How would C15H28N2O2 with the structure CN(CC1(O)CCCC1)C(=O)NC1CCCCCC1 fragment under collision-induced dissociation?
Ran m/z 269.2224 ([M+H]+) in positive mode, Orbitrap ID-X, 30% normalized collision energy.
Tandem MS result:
mz = 81.0695,112.1116,130.1223,251.2118
RelativeIntensity = 3,100,10,16
